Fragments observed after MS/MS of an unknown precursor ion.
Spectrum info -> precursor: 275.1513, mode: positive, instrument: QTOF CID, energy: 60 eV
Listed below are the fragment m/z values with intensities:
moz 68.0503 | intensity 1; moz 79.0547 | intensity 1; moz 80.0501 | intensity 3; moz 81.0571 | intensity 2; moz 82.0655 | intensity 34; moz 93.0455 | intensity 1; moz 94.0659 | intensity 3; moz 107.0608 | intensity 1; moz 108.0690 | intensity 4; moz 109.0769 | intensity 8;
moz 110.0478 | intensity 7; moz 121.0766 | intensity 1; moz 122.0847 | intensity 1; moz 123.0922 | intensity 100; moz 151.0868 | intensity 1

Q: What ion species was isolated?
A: [M+H]+
Q: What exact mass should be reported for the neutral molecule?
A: 274.1430
Q: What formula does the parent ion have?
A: C14H19N4O2+
Q: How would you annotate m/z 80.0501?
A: C5H6N+
Q: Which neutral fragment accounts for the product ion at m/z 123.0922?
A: C7H8N2O2
Q: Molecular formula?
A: C14H18N4O2
Q: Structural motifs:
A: amide, methoxy, pyridine, pyrazole
Q: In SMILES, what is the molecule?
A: COc1ncccc1NC(=O)Cc1c(C)nn(C)c1C
Q: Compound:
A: N-(2-methoxypyridin-3-yl)-2-(1,3,5-trimethyl-1H-pyrazol-4-yl)acetamide
